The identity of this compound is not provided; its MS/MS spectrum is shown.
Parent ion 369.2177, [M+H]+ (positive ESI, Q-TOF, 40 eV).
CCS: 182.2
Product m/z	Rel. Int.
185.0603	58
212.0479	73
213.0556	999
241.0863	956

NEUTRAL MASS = 368.2100
PRECURSOR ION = C22H29N2O3+
FRAGMENTS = 241.0863 C15H13O3+, 213.0556 C13H9O3+, 185.0603 C12H9O2+
FORMULA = C22H28N2O3
RDBE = 10
GROUPS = amide, secondary amine, benzene ring, piperidine
SMILES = CCOc1ccccc1Oc1ccccc1C(=O)N1CCCC(CNC)C1
